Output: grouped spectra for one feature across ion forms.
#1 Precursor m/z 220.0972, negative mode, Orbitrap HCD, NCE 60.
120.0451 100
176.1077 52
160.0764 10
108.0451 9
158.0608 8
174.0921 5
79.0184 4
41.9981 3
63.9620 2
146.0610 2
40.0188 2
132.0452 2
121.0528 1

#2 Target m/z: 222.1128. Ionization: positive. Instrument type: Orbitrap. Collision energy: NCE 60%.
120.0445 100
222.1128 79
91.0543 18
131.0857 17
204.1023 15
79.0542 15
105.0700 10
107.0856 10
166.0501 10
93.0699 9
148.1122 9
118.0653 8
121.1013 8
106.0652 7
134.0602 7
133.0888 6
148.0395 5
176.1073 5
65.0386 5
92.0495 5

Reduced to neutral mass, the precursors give 221.1045 from 220.0972 as [M-H]-; 221.1055 from 222.1128 as [M+H]+.
FORMULA: C12H15NO3
FRAGMENTS: from the [M+H]+ precursor, 204.1023 C12H14NO2+, 166.0501 C8H8NO3+, 148.1122 C10H14N+, 120.0445 C7H6NO+, 118.0653 C8H8N+
SMILES: CC1(C)CCc2[nH]c(=O)c(C(=O)O)cc2C1
